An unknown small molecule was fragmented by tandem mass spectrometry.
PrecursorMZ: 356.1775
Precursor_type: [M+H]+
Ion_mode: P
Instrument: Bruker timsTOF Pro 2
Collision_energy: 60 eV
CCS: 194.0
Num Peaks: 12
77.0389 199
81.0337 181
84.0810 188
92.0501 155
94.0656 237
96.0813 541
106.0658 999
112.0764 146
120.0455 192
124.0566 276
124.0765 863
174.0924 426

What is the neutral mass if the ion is [M+H]+? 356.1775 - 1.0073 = 355.1702 Da.
Tolerance 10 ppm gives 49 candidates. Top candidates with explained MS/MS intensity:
C17H23F2N3O3 -1.5 ppm, 100%
C20H22FN3O2 +1.7 ppm, 100%
C10H20F3N9O2 +2.9 ppm, 100%
Although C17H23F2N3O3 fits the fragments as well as C20H22FN3O2 does, the formula is C20H22FN3O2 (+1.7 ppm, RDBE 11).
Assigned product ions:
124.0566 C7H7FN+, loss of C13H16N2O2
96.0813 C6H10N+, loss of C14H13FN2O2
94.0656 C6H8N+, loss of C14H15FN2O2
84.0810 C5H10N+, loss of C15H13FN2O2; tetrahydropyridinium (piperidine type)
77.0389 C6H5+, loss of C14H18FN3O2; phenyl
Portions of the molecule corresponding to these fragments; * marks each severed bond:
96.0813 *CN1CCC(*)CC1
94.0656 *Nc1ccccc1
84.0810 *C1CCN(*)CC1
77.0389 *c1ccccc1
The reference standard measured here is 1-{[(4-fluorophenyl)carbamoyl]methyl}-N-phenylpiperidine-4-carboxamide, C20H22FN3O2, O=C(CN1CCC(C(=O)Nc2ccccc2)CC1)Nc1ccc(F)cc1.
